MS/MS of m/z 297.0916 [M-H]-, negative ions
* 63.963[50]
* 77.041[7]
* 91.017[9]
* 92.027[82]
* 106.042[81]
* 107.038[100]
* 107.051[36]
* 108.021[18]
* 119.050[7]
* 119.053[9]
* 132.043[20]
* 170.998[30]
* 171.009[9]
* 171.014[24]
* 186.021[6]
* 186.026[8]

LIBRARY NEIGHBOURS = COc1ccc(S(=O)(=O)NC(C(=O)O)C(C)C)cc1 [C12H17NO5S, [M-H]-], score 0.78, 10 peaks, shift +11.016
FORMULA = C13H18N2O4S
FRAGMENTS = 106.042 C7H6O-, 92.027 C6H4O-, 63.963 O2S-
RDBE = 6
SMILES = COc1ccc(S(=O)(=O)NC2(CC(N)=O)CCC2)cc1
INSTRUMENT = Bruker timsTOF Pro 2
COLLISION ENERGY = 60 eV
CCS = 168.5
